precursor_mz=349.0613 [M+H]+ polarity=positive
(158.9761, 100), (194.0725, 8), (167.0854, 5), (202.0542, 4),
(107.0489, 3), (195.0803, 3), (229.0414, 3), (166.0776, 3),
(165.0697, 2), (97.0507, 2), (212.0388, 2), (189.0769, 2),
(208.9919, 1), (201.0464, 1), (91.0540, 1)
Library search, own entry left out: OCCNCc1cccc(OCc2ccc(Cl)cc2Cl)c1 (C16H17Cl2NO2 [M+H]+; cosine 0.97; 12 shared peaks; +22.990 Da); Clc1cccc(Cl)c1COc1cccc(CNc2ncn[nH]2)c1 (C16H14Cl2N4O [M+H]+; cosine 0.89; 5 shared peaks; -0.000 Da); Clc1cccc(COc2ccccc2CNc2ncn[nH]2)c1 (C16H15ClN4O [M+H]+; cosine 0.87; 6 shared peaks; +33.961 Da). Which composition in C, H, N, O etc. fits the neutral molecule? C16H14Cl2N4O. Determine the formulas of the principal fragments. 202.0542 C13H11Cl+; 158.9761 C7H5Cl2+; 107.0489 C7H7O+. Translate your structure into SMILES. Clc1ccc(COc2cccc(CNc3ncn[nH]3)c2)c(Cl)c1. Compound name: N-{3-[(2,4-dichlorobenzyl)oxy]benzyl}-1H-1,2,4-triazol-3-amine. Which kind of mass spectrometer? Orbitrap ID-X. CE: NCE 60.
